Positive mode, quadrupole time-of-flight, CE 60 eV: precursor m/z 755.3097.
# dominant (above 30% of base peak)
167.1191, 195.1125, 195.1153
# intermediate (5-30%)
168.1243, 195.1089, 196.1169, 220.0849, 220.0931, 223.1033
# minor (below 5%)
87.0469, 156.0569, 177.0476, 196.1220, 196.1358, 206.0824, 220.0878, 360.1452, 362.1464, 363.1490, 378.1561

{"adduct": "[2M+H]+", "formula": "C19H24ClN3O3", "groups": "amide; imide; urea; benzene ring; aryl chloride", "smiles": "c1(C)cc(C)c(NC(=O)CN2C(=O)NC3(CCC(C)CC3)C2=O)c(Cl)c1"}
